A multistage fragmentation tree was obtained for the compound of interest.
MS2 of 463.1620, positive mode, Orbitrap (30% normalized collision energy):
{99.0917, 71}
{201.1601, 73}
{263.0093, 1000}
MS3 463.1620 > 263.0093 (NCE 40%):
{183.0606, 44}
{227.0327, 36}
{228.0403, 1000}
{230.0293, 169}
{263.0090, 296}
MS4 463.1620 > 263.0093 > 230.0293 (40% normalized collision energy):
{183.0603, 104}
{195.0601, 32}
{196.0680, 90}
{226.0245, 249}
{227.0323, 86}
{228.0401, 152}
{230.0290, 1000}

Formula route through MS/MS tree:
C24H29ClFN2O2S+ -(C10H20N2O2)-> C14H9ClFS+ -(HS)-> C14H8ClF+
Q: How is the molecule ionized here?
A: [M+H]+
Q: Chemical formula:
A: C24H28ClFN2O2S
Q: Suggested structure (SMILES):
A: Fc1ccc2c(c1)Sc1ccc(Cl)cc1CC2N1CCN(CCC2OCCCO2)CC1
